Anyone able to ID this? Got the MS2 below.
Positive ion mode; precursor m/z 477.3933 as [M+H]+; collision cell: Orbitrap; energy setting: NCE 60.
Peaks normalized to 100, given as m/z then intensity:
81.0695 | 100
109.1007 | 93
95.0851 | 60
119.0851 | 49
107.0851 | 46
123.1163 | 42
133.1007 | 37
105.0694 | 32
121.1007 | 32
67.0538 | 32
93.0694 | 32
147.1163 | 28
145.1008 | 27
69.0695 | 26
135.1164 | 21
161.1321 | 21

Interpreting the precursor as [M+H]+ gives M = 477.3933 - 1.0073, i.e. 476.3860 Da.
With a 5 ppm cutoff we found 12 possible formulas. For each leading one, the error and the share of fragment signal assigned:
C30H52O4 -1.1 ppm, 100%
C31H53FS +1.7 ppm, 100%
C21H46F2N10 -3.1 ppm, 71%
C31H48N4 -3.9 ppm, 100%
C26H48N6O2 +4.5 ppm, 100%
Both C30H52O4 and C31H48N4 annotate the same product ions, yet the formula is C30H52O4 (-1.1 ppm, RDBE 5).
Consistent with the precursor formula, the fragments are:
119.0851 C9H11+, loss of C21H42O4
109.1007 C8H13+, loss of C22H40O4
107.0851 C8H11+, loss of C22H42O4
95.0851 C7H11+, loss of C23H42O4
81.0695 C6H9+, loss of C24H44O4
Classification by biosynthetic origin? Terpenoids / Triterpenoids
Final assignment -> Panaxatriol, C30H52O4, CC1(C)CCCC(C)(C2CCC3(C)C2C(O)CC2C4(C)CCC(O)C(C)(C)C4C(O)CC23C)O1
A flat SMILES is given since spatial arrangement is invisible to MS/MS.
